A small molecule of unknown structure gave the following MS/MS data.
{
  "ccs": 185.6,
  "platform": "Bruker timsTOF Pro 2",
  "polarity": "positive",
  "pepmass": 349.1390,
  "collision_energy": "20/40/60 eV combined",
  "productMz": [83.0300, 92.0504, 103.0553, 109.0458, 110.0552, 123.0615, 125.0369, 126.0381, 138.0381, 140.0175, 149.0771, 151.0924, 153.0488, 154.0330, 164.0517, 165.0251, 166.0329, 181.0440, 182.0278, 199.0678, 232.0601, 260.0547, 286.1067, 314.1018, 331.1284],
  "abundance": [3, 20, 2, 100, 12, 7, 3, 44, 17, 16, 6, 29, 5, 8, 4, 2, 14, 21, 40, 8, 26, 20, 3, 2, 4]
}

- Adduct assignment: [M+H]+
- Deduce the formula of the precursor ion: C18H22FN2O2S+
- Which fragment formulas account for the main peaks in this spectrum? 331.1284 C18H20FN2OS+, 182.0278 C8H8NO2S+, 151.0924 C10H12F+, 149.0771 C10H10F+, 109.0458 C7H6F+
- Formula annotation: C18H21FN2O2S
- How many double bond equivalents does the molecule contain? 9
- What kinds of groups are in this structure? amide, benzene ring, pyridine, aryl fluoride
- Molecular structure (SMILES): Cc1ccc(S(=O)CC(=O)NC(c2ccc(F)cc2)C(C)C)nc1
- Proper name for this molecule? N-[1-(4-fluorophenyl)-2-methylpropyl]-2-[(5-methylpyridin-2-yl)sulfinyl]acetamide
